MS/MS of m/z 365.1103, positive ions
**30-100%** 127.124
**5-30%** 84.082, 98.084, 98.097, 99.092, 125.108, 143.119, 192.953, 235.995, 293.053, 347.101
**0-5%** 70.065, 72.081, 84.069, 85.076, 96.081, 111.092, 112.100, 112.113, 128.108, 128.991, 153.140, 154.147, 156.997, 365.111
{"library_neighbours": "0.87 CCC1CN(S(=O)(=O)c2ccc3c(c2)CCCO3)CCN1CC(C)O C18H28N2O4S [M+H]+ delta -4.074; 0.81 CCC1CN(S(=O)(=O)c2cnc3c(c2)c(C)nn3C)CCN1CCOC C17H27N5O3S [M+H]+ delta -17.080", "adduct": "[M+H]+", "neutral_mass": "364.1024", "candidate_formulas": "C15H22ClFN2O3S (+1.8 ppm), C17H20ClF3O3 (-6.3 ppm), C14H20O11 (+6.8 ppm), C16H17FN4O3S (+6.8 ppm), C14H19F2N2O5P (+8.4 ppm); 131 CHNOPSFCl formulas within 10 ppm", "formula": "C15H22ClFN2O3S", "fragments": "347.101 C15H21ClFN2O2S+, 192.953 C6H3ClFO2S+, 143.119 C7H15N2O+, 127.124 C7H15N2+, 125.108 C7H13N2+, 99.092 C5H11N2+, 98.084 C5H10N2+, 84.082 C5H10N+", "smiles": "CCC1CN(S(=O)(=O)c2cc(F)ccc2Cl)CCN1CC(C)O", "instrument": "Bruker timsTOF Pro 2", "collision_energy": "40 eV", "ccs": "179.9"}
